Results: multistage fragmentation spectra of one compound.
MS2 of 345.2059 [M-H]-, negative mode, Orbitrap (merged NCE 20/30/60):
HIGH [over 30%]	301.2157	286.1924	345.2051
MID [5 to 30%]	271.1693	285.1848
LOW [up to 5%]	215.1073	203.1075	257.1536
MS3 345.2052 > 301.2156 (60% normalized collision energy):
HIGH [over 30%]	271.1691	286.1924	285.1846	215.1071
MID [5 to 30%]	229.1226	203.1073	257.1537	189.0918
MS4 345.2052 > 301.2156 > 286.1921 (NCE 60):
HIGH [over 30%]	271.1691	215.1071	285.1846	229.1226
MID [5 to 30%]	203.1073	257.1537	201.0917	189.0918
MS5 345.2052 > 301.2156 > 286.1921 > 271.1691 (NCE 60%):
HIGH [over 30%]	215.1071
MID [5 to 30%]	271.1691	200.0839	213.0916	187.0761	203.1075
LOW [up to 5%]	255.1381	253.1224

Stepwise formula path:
C21H29O4- -(CO2)-> C20H29O2- -(CH3)-> C19H26O2- -(CH3)-> C18H23O2-
Q: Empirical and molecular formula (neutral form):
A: C21H30O4
Q: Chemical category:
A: Prenol lipids / Diterpenoids
Q: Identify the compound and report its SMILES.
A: COC(=O)C12CCCC(C)(C)C1CCc1cc(C(C)C)c(O)c(O)c12
Q: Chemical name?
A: Methyl Carnosate
